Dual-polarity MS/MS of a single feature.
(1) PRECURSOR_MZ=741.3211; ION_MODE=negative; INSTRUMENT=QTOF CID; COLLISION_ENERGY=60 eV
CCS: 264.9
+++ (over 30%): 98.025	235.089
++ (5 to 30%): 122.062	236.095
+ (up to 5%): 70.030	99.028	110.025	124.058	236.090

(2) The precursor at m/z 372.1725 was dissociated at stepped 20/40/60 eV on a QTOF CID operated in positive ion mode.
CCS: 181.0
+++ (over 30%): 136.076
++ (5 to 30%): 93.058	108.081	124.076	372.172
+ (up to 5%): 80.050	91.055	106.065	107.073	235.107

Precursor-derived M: 371.1642 from 741.3211 as [2M-H]-, 371.1652 from 372.1725 as [M+H]+.
FORMULA	C20H22FN3O3
FRAGMENTS	from the [2M-H]- precursor, 235.089 C12H12FN2O2-; 110.025 C5H4NO2-; 98.025 C4H4NO2-
SMILES	Cc1cc(C)c(CNC(=O)C2CC(=O)N(c3ccc(C)c(F)c3)C2)c(=O)[nH]1
